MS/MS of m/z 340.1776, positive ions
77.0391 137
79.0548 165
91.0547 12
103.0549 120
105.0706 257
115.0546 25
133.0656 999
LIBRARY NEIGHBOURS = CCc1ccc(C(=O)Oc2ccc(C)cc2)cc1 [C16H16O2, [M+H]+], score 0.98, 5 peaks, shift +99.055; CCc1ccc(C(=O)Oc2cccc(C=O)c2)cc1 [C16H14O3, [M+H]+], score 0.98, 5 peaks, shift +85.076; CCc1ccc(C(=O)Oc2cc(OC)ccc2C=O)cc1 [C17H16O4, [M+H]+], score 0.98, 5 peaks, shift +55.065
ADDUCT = [M+H]+
NEUTRAL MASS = 339.1695
CANDIDATE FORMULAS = C15H22FN5O3 (-1.0 ppm), C18H21N5O2 (+2.4 ppm), C16H31Cl2NO2 (-8.4 ppm); 33 CHNOPSFCl formulas within 10 ppm
FORMULA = C18H21N5O2
PRECURSOR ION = C18H22N5O2+
SMILES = Nc1nccnc1C(=O)N1CCN(Cc2ccc3c(c2)CCO3)CC1
INSTRUMENT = Bruker timsTOF Pro 2
COLLISION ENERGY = 60 eV
CCS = 186.7
